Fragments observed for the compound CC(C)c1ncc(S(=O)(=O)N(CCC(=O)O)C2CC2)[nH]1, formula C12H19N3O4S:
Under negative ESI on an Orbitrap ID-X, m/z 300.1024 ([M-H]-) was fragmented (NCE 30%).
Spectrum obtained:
• (79.9566,13%) [O3S-]
• (109.0765,25%) [C6H9N2-]
• (124.0637,22%)
• (164.1183,12%)
• (172.0306,62%) [C6H8N2O2S-]
• (228.0805,100%) [C9H14N3O2S-]
